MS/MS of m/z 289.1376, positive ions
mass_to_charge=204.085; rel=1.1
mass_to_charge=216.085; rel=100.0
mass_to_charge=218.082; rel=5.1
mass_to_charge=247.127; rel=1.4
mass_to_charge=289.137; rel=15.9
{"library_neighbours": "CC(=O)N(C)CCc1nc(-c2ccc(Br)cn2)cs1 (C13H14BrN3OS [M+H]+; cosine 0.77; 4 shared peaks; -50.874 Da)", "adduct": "[M+H]+", "formula": "C16H20N2OS", "smiles": "CCc1sc(CCN(C)C(C)=O)nc1-c1ccccc1", "instrument": "Bruker timsTOF Pro 2", "collision_energy": "20 eV", "ccs": "166.8"}
